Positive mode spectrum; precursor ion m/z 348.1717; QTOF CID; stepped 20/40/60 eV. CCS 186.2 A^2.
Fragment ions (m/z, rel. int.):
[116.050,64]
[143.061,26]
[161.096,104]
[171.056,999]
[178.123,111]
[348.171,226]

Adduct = [M+H]+
Neutral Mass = 347.1634
Precursor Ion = C21H22N3O2+
Fragments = 178.123 C11H16NO+, 171.056 C10H7N2O+, 161.096 C11H13O+, 116.050 C8H6N+
Formula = C21H21N3O2
Rdbe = 13
Groups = methoxy, urea, benzene ring, pyridine, pyrrolidine
Smiles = COc1ccc(C2CCCN2C(=O)Nc2cccc3cnccc23)cc1
